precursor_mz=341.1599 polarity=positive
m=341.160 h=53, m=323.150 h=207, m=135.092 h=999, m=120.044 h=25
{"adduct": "[M+H]+", "candidate_formulas": "C12H21N8O2P (+0.3 ppm), C13H29ClN4S2 (+1.2 ppm), C18H20N4O3 (-2.7 ppm); 26 CHNOPSFCl formulas within 5 ppm", "formula": "C18H20N4O3", "fragments": "323.150 C18H19N4O2+", "groups": "ester; amide; methoxy; benzene ring; piperidine; pyrimidine", "smiles": "COC(=O)c1ccc(NC(=O)c2cc(N3CCCCC3)ncn2)cc1", "instrument": "Orbitrap ID-X", "collision_energy": "NCE 45%"}
